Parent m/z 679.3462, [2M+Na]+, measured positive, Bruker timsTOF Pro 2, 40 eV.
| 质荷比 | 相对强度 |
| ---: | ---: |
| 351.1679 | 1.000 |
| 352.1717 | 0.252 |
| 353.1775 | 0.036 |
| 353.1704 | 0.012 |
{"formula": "C19H24N2O3"}
